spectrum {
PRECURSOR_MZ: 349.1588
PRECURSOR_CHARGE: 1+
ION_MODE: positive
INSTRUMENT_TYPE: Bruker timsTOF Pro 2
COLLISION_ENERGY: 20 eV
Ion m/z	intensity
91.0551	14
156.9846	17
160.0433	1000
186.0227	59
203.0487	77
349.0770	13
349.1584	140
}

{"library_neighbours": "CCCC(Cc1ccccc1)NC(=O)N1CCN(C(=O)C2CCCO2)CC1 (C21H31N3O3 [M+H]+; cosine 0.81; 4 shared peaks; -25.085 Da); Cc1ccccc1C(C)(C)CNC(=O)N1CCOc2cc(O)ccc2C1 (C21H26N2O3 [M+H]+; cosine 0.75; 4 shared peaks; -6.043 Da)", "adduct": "[M+H-CH3OH]+", "formula": "C19H28N2O4S", "fragments": "203.0487 C7H11N2O3S+; 186.0227 C7H8NO3S+; 160.0433 C6H10NO2S+", "rdbe": "7", "smiles": "CCC(CCc1ccccc1)NC(=O)N1CC2C(OC)CS(=O)(=O)C2C1"}
